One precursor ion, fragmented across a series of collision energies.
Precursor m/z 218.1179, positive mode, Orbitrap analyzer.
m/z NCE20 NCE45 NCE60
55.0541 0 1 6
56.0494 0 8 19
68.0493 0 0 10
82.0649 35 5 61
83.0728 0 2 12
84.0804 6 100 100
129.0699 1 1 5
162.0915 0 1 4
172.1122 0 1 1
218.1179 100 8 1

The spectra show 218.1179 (C13H16NO2+) as the strongest signal at low energy, with 84.0804 (C5H10N+) taking its place at high energy.
Adduct: [M+H]+
Fragments: 84.0804 C5H10N+; 83.0728 C5H9N+; 82.0649 C5H8N+; 68.0493 C4H6N+; 56.0494 C3H6N+
Formula: C13H15NO2
Class: Organoheterocyclic compounds / Indolizidines
Np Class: Alkaloids > Lysine alkaloids > Quinolizidine alkaloids
Smiles: O=C1C=C2C=CC3CC2(O1)C1CCCCN31
